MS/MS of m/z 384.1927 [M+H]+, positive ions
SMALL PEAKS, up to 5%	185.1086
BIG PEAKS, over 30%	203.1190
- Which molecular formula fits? C21H25N3O4
- Which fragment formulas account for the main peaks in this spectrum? 203.1190 C12H15N2O+, 185.1086 C12H13N2+
- Functional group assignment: amide; lactam; methoxy; aniline nitrogen; benzene ring
- SMILES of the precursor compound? COc1ccc(OC)c(NC(=O)C(C)Nc2cccc(N3CCCC3=O)c2)c1
- MS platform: Bruker timsTOF Pro 2
- Energy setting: 40 eV
- Collision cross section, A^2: 194.0
